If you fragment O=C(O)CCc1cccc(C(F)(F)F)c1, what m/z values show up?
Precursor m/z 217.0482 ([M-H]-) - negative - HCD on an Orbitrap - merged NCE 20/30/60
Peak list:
> 145.0265[773]
> 153.0516[169]
> 173.0578[460]
> 189.0162[33]
> 217.0475[1000]
